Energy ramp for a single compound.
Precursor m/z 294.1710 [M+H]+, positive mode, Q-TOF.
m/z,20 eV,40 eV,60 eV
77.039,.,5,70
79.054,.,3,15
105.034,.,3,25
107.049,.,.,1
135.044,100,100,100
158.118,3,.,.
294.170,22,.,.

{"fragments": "135.044 C8H7O2+; 105.034 C7H5O+; 79.054 C6H7+; 77.039 C6H5+", "formula": "C16H23NO4", "smiles": "C1CCCN(CC(O)COCc2ccc3c(c2)OCO3)C1", "name": "1-[(1,3-dioxaindan-5-yl)methoxy]-3-(piperidin-1-yl)propan-2-ol"}
